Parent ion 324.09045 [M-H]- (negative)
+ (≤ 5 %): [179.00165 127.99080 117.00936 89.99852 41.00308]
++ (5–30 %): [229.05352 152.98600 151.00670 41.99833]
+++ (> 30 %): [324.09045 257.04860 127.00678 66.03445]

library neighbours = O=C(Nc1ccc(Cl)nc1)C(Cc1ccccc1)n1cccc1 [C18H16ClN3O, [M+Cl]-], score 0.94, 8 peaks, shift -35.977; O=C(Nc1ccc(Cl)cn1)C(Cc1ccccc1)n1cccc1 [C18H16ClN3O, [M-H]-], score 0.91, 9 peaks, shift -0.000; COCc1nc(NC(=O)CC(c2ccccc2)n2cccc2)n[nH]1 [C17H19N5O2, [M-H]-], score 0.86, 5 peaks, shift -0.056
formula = C18H16ClN3O
groups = amide, benzene ring, pyridine, aryl chloride
name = N-(5-chloropyridin-2-yl)-3-phenyl-3-(1H-pyrrol-1-yl)propanamide
smiles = c1nc(NC(=O)CC(c2ccccc2)n2cccc2)ccc1Cl
instrument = Orbitrap ID-X, MSn scans merged into one pseudo-MS2
collision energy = stepped or merged NCE 20/30/40/60
